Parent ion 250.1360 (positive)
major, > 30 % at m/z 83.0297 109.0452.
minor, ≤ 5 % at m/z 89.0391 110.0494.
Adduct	[M+H]+
Candidate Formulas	C10H17F2N3O2 (-0.6 ppm), C13H16FN3O (+3.9 ppm), C16H15N3 (+8.5 ppm); 9 CHNOPSFCl formulas within 10 ppm
Formula	C13H16FN3O
Fragments	109.0452 C7H6F+, 89.0391 C7H5+
Diagnostic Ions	109.0452 = fluorobenzyl
Smiles	CC(C)(C)c1nnc(NCc2ccc(F)cc2)o1
Instrument	Bruker timsTOF Pro 2
Collision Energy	60 eV
